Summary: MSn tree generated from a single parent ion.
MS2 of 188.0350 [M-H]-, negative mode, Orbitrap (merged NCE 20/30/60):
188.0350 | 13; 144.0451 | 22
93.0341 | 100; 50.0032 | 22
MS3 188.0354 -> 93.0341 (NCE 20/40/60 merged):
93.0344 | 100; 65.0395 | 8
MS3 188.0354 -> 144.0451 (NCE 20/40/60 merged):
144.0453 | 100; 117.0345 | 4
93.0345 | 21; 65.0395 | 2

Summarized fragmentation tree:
C10H6NO3- -(C4HNO2)-> C6H5O-
C10H6NO3- -(CO2)-> C9H6NO-
formula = C10H7NO3
smiles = N#CC(=Cc1ccc(O)cc1)C(=O)O
name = alpha-cyano-4-hydroxycinnamic acid
